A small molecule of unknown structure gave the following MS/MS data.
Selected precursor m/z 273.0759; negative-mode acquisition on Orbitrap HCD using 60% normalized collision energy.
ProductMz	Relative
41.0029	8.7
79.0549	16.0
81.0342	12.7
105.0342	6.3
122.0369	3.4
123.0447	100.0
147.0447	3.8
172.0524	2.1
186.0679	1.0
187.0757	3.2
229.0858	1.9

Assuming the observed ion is [M-H]-, M is 273.0759 + 1.0073 = 274.0832 Da.
15 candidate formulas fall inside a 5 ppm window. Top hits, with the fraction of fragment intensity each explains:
C9H15N4O4P +0.3 ppm, 99%
C13H16F2O2S -2.7 ppm, 100%
C15H14O5 -3.5 ppm, 100%
Tied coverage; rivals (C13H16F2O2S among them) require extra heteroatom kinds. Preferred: C15H14O5, -3.5 ppm, RDBE 9.
MS2 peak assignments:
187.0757 C12H11O2-, loss of C3H2O3
123.0447 C7H7O2-, loss of C8H6O3
122.0369 C7H6O2-, loss of C8H7O3
105.0342 C7H5O-, loss of C8H8O4
81.0342 C5H5O-, loss of C10H8O4
79.0549 C6H7-, loss of C9H6O5
How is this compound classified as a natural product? Shikimates and Phenylpropanoids > Phenolic acids (C6-C1) > Simple phenolic acids
Isolated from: Aspergillus fumigatus
Our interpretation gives 10-deoxygerfelin (C15H14O5): Cc1cc(O)cc(Oc2cc(C)c(C(=O)O)c(O)c2)c1
